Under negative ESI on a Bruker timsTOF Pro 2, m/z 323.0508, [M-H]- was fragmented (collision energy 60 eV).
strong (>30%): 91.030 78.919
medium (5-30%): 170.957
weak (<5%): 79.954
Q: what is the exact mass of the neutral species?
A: 324.0586
Q: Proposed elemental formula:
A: C13H17BrN4O
Q: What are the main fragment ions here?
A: 170.957 C5H4BrN2-; 91.030 C5H3N2-; 78.919 Br-
Q: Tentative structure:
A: O=C(Nc1ccncc1Br)NC1CC2CCC(C1)N2
